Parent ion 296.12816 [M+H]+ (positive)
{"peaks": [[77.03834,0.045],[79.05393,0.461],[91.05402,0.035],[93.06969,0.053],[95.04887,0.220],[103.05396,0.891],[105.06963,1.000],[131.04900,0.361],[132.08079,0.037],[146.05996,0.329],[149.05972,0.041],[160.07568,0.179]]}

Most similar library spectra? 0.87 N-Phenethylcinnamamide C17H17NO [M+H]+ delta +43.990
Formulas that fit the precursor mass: C18H17NO3 (+0.1 ppm), C16H19F2NS (+0.9 ppm), C15H18FNO4 (-3.7 ppm); 17 CHNOPSFCl formulas within 5 ppm
Candidate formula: C18H17NO3
What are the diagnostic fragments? 91.05402 = benzyl/tropylium; 77.03834 = phenyl
Molecular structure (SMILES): O=C(O)c1ccc(CCNC(=O)C2Cc3ccccc32)cc1
MS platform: Orbitrap ID-X
Which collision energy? NCE 60%
